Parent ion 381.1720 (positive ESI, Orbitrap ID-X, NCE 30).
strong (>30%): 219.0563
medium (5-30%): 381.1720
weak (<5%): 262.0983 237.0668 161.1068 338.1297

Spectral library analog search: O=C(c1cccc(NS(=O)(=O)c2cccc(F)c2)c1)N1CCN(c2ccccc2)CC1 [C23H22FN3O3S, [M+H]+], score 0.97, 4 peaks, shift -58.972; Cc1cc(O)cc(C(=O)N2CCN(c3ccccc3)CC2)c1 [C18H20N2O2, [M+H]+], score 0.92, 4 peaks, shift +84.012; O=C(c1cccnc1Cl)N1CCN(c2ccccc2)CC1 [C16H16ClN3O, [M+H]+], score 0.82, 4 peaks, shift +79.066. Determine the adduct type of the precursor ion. [M+H]+. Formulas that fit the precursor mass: C21H21FN4O2 (-0.3 ppm), C13H23ClF2N8O (-1.1 ppm), C15H27Cl2FN6 (-2.9 ppm); 46 CHNOPSFCl formulas within 5 ppm. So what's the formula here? C21H21FN4O2. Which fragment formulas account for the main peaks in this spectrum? 262.0983 C13H13FN3O2+, 219.0563 C11H8FN2O2+. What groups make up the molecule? amide, methoxy, aniline nitrogen, benzene ring, piperazine, pyrazole, aryl fluoride. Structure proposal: COc1cn(-c2ccc(F)cc2)nc1C(=O)N1CCN(c2ccccc2)CC1.
